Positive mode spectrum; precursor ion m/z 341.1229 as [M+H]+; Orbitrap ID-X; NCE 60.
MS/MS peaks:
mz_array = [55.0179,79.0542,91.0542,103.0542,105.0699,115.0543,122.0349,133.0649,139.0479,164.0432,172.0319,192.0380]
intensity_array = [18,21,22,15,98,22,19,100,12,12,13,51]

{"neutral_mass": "340.1147", "precursor_ion": "C15H16F3N4O2+", "fragments": "192.0380 C6H5F3N3O+; 133.0649 C9H9O+; 115.0543 C9H7+; 105.0699 C8H9+; 91.0542 C7H7+", "diagnostic_ions": "91.0542 = benzyl/tropylium", "formula": "C15H15F3N4O2", "rdbe": "9", "groups": "alcohol; urea; benzene ring; pyrazole; trifluoromethyl", "smiles": "O=C(Nc1cnn(CC(F)(F)F)c1)NC1c2ccccc2CC1O"}
